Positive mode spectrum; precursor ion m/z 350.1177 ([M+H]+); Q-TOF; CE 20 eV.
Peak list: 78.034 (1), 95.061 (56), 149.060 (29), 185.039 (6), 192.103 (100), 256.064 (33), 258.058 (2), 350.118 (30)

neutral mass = 349.1096
precursor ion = C16H20N3O4S+
formula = C16H19N3O4S
rdbe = 9
groups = amide, sulfonamide, benzene ring, pyridine
smiles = CCOc1cccc(C(=O)NCCS(=O)(=O)Nc2ccccn2)c1
